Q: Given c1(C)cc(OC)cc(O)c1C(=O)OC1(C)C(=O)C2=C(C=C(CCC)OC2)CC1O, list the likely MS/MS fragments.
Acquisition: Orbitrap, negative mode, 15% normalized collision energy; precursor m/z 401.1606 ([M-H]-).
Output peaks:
Small (below 5%) at m/z 87.0448 [C4H7O2-] 135.0450 [C8H7O2-].
Medium (5-30%) at m/z 137.0605 [C8H9O2-] 180.0423 [C9H8O4-] 401.1602 [C22H25O7-].
Large (above 30% of base peak) at m/z 181.0501 [C9H9O4-] 219.1016 [C13H15O3-].
